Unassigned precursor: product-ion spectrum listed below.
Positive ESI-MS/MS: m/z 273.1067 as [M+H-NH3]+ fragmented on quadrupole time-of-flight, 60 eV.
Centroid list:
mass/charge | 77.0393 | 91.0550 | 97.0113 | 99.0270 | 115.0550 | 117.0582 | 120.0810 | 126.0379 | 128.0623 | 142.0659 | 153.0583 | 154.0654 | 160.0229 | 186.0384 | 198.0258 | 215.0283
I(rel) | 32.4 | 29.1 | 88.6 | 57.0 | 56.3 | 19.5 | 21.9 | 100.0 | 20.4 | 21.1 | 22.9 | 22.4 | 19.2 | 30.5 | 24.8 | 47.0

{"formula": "C15H19N3OS", "smiles": "Cc1cc(CN)cc(NC(=O)c2ncsc2C(C)C)c1", "name": "N-[3-(aminomethyl)-5-methylphenyl]-5-(propan-2-yl)-1,3-thiazole-4-carboxamide"}
